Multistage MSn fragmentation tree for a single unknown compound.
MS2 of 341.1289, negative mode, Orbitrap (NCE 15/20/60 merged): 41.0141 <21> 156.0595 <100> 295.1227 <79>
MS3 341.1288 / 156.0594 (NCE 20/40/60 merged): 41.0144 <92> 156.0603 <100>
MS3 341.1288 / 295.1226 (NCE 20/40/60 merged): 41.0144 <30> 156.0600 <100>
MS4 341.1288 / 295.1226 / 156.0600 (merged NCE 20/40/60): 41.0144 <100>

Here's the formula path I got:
C14H21N4O4S-, minus C8H11NO4 gives C6H10N3S-
C14H21N4O4S-, minus CH2O2 gives C13H19N4O2S-, minus C7H9NO2 gives C6H10N3S-
Question: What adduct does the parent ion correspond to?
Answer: [M+HCOO]-
Question: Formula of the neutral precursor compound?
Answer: C13H20N4O2S
Question: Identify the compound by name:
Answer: 3-(3-tert-butyl-1,2,4-thiadiazol-5-yl)-1-[(1S,4R)-4-(hydroxymethyl)cyclopent-2-en-1-yl]urea
Question: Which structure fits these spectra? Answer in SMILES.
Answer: CC(C)(C)c1nsc(NC(=O)NC2C=CC(CO)C2)n1
